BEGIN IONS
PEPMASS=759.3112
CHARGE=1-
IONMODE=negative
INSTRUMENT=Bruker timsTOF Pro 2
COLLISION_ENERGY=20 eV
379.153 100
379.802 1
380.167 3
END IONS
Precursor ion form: [2M-H]-
Elemental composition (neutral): C19H20N6O3
